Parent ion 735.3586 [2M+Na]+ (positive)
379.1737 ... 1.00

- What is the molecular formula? C19H24N4O3
- What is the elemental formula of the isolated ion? C38H48N8NaO6+
- Instrument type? Bruker timsTOF Pro 2
- Energy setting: 20 eV
- Collision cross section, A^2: 261.7
